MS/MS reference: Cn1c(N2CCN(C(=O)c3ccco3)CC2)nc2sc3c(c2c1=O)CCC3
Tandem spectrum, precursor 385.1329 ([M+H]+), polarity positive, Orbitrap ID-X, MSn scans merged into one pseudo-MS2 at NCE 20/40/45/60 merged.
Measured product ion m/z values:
# mass/charge,Intensity,Ion
385.132,100,C19H21N4O3S+
95.013,72,C5H3O2+
205.043,51,C10H9N2OS+
248.085,12,C12H14N3OS+
138.055,10,C7H8NO2+
317.107,10,C15H17N4O2S+
164.070,10,C9H10NO2+
136.021,9,
